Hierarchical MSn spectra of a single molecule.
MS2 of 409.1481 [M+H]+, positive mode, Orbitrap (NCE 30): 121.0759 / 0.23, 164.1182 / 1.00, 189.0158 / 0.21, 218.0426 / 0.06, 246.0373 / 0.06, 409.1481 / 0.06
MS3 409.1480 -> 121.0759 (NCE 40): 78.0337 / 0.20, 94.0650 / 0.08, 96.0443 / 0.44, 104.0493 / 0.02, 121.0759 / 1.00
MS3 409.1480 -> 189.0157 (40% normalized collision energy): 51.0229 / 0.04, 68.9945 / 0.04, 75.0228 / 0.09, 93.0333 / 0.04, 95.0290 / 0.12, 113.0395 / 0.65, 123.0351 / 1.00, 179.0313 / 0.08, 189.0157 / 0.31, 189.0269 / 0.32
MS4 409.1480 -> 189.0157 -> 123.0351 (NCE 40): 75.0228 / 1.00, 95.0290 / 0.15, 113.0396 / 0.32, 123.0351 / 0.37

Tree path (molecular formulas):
C19H20F3N4O3+ -(C12H11F3N2O3)-> C7H9N2+
C19H20F3N4O3+ -(C11H16N4O)-> C8H4F3O2+
- Formula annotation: C19H19F3N4O3
- What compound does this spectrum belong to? N-{2-OXO-2-[4-(PYRIDIN-2-YL)PIPERAZIN-1-YL]ETHYL}-4-(TRIFLUOROMETHOXY)BENZAMIDE
- Propose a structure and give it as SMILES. O=C(NCC(=O)N1CCN(c2ccccn2)CC1)c1ccc(OC(F)(F)F)cc1
